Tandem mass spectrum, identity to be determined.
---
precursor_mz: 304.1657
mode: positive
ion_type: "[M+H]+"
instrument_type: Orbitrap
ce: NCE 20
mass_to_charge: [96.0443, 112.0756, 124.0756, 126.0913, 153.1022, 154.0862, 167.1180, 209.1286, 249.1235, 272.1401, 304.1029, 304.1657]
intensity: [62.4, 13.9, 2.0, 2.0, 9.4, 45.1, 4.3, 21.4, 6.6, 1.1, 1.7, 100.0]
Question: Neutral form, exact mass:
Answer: 303.1583
Question: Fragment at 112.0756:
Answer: C6H10NO+
Question: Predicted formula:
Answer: C16H21N3O3
Question: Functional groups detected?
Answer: amide, pyridine, piperidine
Question: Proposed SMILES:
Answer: CC(=O)N1CCC(C(=O)N2CC(Oc3ccncc3)C2)CC1
